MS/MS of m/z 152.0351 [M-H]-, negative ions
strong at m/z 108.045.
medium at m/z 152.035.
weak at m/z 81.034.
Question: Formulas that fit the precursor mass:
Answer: C5H9F2NS (0.0 ppm), C7H7NO3 (-1.4 ppm)
Question: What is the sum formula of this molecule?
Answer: C7H7NO3
Question: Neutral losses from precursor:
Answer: CO2 (carbon dioxide) to 108.045
Question: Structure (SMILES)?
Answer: o1cnc(C2CC2)c1C(=O)O
Question: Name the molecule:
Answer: 4-cyclopropyl-1,3-oxazole-5-carboxylic acid
Question: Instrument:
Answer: Orbitrap ID-X
Question: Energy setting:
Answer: 15% (normalized)
